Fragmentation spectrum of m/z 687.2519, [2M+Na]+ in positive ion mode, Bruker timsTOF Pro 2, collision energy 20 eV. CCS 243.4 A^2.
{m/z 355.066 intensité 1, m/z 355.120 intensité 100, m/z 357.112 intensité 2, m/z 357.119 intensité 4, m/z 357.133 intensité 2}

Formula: C16H20N4O2S
Precursor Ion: C32H40N8NaO4S2+
Fragments: 355.120 C16H20N4NaO2S+
